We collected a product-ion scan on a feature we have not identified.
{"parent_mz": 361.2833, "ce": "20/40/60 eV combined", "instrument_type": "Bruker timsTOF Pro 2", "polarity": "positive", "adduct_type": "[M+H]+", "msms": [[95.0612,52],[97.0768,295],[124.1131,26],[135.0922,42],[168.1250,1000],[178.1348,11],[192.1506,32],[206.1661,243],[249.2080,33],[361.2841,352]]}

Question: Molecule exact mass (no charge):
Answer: 360.2750
Question: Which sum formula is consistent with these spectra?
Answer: C18H32N8
Question: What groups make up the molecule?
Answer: tertiary amine, piperidine, pyrazole
Question: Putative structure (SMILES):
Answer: CCCn1nnnc1CN(C)CC1CCCN(CC)C1c1cnn(C)c1
